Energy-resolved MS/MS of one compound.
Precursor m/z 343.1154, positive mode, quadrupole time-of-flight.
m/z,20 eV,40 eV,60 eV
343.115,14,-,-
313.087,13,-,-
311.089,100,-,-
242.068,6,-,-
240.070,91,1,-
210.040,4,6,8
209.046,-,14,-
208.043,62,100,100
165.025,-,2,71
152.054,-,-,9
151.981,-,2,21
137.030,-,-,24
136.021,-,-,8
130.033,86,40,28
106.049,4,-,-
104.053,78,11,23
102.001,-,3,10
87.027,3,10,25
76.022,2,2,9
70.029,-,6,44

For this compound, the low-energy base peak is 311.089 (C14H19N2O2S2+) and the high-energy base peak is 208.043 (C10H10NO2S+).
{"adduct": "[M+H]+", "fragments": "311.089 C14H19N2O2S2+, 240.070 C11H14NO3S+, 208.043 C10H10NO2S+, 151.981 C6H2NO2S+, 130.033 C5H8NOS+, 104.053 C4H10NS+, 102.001 C3H4NOS+, 87.027 C4H7S+", "formula": "C15H22N2O3S2", "smiles": "COC(=O)c1cc(C(C)(C)C)sc1NC(=O)N1CCSCC1"}
